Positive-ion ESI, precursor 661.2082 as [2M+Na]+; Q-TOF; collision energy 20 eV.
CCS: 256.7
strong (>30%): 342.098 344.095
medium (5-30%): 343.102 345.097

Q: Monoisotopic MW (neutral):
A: 319.1088
Q: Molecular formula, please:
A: C16H18ClN3O2
